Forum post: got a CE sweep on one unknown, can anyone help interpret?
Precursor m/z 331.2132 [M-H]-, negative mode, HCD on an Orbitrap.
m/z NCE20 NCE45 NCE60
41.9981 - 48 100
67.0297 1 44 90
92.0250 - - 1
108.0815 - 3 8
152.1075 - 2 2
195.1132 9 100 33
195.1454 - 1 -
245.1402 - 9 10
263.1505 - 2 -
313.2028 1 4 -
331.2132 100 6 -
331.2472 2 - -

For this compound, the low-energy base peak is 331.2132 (C18H27N4O2-) and the high-energy base peak is 41.9981 (CNO-).
1. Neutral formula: C18H28N4O2
2. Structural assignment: CC1(C)CCC(NC(=O)c2ccnn2C2CCCC2)(C(N)=O)CC1
